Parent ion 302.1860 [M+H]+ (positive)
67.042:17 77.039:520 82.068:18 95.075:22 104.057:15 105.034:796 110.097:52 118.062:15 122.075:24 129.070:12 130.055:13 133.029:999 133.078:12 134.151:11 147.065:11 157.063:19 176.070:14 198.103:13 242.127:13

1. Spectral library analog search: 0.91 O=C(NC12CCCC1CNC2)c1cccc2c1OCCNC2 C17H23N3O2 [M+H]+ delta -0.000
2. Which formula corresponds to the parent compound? C17H23N3O2
3. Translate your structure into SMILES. O=C(NC1CCNC12CCC2)c1cccc2c1OCCNC2
4. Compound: N-{5-azaspiro[3.4]octan-8-yl}-2,3,4,5-tetrahydro-1,4-benzoxazepine-9-carboxamide
5. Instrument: Bruker timsTOF Pro 2
6. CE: 60 eV
7. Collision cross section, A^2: 175.6
